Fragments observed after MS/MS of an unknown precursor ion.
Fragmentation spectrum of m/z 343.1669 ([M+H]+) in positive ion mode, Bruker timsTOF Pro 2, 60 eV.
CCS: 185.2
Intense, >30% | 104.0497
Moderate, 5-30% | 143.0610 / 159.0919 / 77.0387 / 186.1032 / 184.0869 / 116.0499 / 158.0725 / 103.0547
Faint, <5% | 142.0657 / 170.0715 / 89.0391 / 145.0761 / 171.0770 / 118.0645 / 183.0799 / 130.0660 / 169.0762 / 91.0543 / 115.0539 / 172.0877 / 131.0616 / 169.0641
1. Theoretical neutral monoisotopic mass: 342.1593
2. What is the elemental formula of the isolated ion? C20H19N6+
3. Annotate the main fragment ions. 186.1032 C11H12N3+, 184.0869 C11H10N3+, 158.0725 C9H8N3+, 143.0610 C9H7N2+, 77.0387 C6H5+
4. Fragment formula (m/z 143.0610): C9H7N2+
5. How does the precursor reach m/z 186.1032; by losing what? C9H7N3
6. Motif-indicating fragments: 77.0387 = phenyl
7. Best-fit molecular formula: C20H18N6
8. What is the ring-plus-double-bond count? 15
9. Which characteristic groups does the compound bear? aniline nitrogen, benzene ring, pyrimidine
10. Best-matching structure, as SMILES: c1cccc(-c2nnc3n2CCN(c2ncnc4ccc(C)cc24)C3)c1
